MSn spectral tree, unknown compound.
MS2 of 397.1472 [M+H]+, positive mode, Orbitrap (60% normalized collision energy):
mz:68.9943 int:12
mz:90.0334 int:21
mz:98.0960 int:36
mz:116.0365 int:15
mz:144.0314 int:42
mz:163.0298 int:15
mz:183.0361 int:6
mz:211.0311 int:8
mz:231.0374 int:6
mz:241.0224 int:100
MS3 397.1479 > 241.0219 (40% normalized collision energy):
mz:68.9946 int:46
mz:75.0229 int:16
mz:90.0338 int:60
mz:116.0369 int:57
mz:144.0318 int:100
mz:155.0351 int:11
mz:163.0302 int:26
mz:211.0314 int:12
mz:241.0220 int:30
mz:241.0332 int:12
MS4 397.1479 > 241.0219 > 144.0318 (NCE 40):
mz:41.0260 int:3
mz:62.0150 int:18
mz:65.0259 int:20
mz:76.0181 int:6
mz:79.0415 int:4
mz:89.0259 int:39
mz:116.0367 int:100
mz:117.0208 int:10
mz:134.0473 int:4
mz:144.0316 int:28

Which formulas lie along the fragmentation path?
C18H20F3N4O3+ -(C8H16N2O)-> C10H4F3N2O2+ -(C2F3O)-> C8H4N2O+
1. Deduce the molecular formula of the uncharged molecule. C18H19F3N4O3
2. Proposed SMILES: CC(=O)NCC1CCN(C(=O)c2ccc(-c3noc(C(F)(F)F)n3)cc2)CC1
